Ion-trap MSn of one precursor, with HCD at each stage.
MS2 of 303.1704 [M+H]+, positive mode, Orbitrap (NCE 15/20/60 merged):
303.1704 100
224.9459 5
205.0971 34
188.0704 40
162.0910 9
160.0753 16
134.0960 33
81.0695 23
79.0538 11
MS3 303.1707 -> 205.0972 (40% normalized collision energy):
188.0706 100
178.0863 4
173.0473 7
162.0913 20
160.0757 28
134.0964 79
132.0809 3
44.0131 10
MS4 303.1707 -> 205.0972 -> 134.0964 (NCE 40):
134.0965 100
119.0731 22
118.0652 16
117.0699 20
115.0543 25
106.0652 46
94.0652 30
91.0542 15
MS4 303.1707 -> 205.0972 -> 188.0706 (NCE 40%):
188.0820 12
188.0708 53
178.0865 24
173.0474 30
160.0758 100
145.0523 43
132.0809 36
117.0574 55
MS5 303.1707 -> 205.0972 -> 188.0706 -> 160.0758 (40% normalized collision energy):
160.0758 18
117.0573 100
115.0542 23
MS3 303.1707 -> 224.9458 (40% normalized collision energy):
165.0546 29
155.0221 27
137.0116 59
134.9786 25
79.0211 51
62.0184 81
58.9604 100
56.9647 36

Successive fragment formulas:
C17H23N2O3+ -(C6H10O)-> C11H13N2O2+ -(C2HNO2)-> C9H12N+
C17H23N2O3+ -(C6H10O)-> C11H13N2O2+ -(H3N)-> C11H10NO2+ -(CO)-> C10H10NO+
- Elemental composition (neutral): C17H22N2O3
- Output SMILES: c12cc(C(=O)NC3CCC(O)CC3)ccc1NC(=O)C2(C)C
